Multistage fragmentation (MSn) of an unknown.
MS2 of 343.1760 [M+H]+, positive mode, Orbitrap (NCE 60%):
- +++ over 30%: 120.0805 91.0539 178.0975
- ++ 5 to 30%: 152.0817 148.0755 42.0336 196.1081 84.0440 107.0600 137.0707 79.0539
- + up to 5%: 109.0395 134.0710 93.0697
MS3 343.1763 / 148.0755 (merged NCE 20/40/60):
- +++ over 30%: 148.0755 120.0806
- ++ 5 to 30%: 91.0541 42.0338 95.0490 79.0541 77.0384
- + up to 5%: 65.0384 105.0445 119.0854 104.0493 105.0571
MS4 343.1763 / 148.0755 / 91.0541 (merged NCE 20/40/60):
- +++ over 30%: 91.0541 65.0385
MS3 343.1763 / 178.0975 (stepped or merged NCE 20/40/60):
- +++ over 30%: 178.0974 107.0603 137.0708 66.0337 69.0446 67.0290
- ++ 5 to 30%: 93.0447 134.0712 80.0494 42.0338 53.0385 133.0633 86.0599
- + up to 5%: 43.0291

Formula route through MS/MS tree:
C18H23N4O3+, minus C9H13N3O2 gives C9H10NO+, minus C2H3NO gives C7H7+
C18H23N4O3+, minus C9H11NO2 gives C9H12N3O+
FORMULA	C18H22N4O3
NAME	N-METHYL-2-[4-METHYL-2-(MORPHOLIN-4-YL)-6-OXO-1,6-DIHYDROPYRIMIDIN-1-YL]-N-PHENYLACETAMIDE
SMILES	Cc1cc(=O)n(CC(=O)N(C)c2ccccc2)c(N2CCOCC2)n1
